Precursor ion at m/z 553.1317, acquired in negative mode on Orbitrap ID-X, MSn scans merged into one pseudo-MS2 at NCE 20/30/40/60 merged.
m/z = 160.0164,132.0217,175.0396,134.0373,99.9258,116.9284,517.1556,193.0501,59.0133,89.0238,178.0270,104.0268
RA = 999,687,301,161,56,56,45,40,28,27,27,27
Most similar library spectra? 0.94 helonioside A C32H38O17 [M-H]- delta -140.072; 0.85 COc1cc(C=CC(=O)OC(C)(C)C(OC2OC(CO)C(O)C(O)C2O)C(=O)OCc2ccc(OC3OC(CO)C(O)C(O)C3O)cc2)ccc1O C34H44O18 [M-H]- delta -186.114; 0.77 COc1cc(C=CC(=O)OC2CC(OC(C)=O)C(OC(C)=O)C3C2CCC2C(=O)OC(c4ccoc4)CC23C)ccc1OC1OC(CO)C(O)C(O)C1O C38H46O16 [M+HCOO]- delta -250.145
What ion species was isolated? [M+Cl]-
Calculate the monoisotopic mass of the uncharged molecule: 518.1636
Anyone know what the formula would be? C22H30O14
Which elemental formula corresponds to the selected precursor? C22H30ClO14-
MS2 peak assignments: 175.0396 C10H7O3-, 160.0164 C9H4O3-, 132.0217 C8H4O2-
What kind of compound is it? Phenylpropanoids and polyketides > Cinnamic acids and derivatives > Hydroxycinnamic acids and derivatives
Identify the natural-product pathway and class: Shikimates and Phenylpropanoids > Phenylpropanoids (C6-C3)
Report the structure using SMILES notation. O(C1OC(CO)C(O)C(O)C1O)C1(CO)OC(CO)C(O)C1OC(=O)C=Cc1ccc(O)c(OC)c1
Identify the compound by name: Sibiricose A5
